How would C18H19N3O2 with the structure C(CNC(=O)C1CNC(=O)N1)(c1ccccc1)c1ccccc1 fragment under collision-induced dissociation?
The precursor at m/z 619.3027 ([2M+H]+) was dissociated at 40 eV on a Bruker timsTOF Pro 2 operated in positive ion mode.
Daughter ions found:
strong (>30%): 281.1285 [C17H17N2O2+] 310.1552 [C18H20N3O2+]
medium (5-30%): 130.0610 [C4H8N3O2+] 181.1020 [C14H13+] 198.1283 [C14H16N+] 203.0828 [C11H11N2O2+] 232.1085 [C12H14N3O2+]
weak (<5%): 85.0399 [C3H5N2O+]
Ion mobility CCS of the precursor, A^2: 249.5
